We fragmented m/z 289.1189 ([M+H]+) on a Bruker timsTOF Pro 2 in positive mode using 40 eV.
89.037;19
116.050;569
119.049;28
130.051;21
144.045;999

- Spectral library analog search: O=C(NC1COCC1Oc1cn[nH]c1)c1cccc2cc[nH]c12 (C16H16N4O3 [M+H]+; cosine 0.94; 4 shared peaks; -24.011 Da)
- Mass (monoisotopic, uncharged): 288.1110
- Formulas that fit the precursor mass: C15H22ClFS (+0.5 ppm), C7H18ClFN6O3 (+1.1 ppm), C15H16N2O4 (+2.1 ppm), C10H16F4N2O3 (+6.7 ppm), C15H17ClN4 (-8.9 ppm); 38 CHNOPSFCl formulas within 10 ppm
- Neutral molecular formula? C15H16N2O4
- Can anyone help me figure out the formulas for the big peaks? 144.045 C9H6NO+; 116.050 C8H6N+
- Unsaturation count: 9
- Compound: 2-[4-(1H-indole-4-carbonyl)morpholin-3-yl]acetic acid
- Assigned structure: O=C(O)CC1COCCN1C(=O)c1cccc2[nH]ccc12
